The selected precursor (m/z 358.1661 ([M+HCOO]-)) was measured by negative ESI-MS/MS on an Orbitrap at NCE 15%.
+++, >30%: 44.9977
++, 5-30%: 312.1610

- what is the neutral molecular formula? C19H23NO3
- Write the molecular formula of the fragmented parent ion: C20H24NO5-
- Major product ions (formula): 312.1610 C19H22NO3-
- Can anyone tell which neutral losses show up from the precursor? CH2O2 (formic acid from the adduct) to 312.1610
- Identify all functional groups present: amide, alcohol, methoxy, benzene ring
- Resolved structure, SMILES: COc1ccc(CCC(=O)NCC(C)(O)c2ccccc2)cc1
